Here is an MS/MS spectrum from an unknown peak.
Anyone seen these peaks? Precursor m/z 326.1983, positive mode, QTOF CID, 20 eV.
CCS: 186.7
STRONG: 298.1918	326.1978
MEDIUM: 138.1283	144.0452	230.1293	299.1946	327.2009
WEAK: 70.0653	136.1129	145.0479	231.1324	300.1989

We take [M+H]+, so the intact neutral weighs 326.1983 - 1.0073 = 325.1910 Da.
My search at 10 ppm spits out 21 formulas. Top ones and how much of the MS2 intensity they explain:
C10H25ClFN9 +1.5 ppm, 70%
C18H23N5O +2.3 ppm, 72%
C13H23F4N5 +6.3 ppm, 64%
Most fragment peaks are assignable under C18H23N5O, so it is kept (+2.3 ppm, RDBE 10).
Assign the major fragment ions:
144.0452 C9H6NO+, loss of C9H18N4
138.1283 C9H16N+, loss of C9H8N4O
70.0653 C4H8N+, loss of C14H16N4O; pyrrolinium (proline/pyrrolidine immonium)
Bond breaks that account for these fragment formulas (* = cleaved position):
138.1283 *C1CCN(C2CCCC2)C1
70.0653 *C1CCN(*)C1
Best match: O=C(NC1CCN(C2CCCC2)C1)c1cccc(-n2ccnn2)c1 [C18H23N5O]
